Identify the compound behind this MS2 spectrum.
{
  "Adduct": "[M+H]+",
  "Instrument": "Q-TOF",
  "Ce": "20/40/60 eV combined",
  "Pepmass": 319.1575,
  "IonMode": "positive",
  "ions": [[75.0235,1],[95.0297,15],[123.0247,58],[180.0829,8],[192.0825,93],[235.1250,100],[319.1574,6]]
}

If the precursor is [M+H]+, then M = 319.1575 - 1.0073 = 318.1502 Da.
Of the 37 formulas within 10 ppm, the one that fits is C16H19FN4O2 (+3.2 ppm, RDBE 9).
Assign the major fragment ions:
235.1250 C13H16FN2O+, loss of C3H4N2O
192.0825 C11H11FNO+, loss of C5H9N3O
180.0829 C10H11FNO+, loss of C6H9N3O
123.0247 C7H4FO+, loss of C9H16N4O
95.0297 C6H4F+, loss of C10H16N4O2
Assign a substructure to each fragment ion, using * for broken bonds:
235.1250 *CN1CCCN(C(=O)c2ccc(F)cc2)CC1
123.0247 *C(=O)c1ccc(F)cc1
95.0297 *c1ccc(F)cc1
Final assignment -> 1-(4-fluorobenzoyl)-4-[(5-methyl-1,3,4-oxadiazol-2-yl)methyl]-1,4-diazepane, C16H19FN4O2, N1(C(=O)c2ccc(F)cc2)CCCN(Cc2nnc(C)o2)CC1
